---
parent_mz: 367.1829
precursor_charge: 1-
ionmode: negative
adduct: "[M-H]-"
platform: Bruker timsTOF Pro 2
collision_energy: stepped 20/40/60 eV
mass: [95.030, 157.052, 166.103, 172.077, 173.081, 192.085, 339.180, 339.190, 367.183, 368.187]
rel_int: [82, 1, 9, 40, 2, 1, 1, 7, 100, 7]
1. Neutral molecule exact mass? 368.1900
2. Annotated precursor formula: C22H24FN2O2-
3. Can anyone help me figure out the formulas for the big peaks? 339.190 C21H24FN2O-, 172.077 C11H10NO-, 166.103 C10H13FN-, 95.030 C6H4F-
4. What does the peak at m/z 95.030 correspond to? C6H4F-
5. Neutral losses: CO (carbon monoxide) to 339.190
6. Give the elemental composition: C22H25FN2O2
7. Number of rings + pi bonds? 11
8. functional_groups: amide; benzene ring; aryl fluoride
9. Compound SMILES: CCN(C(=O)C(=O)NC(c1ccccc1)C1CC1)C(C)c1ccc(F)cc1
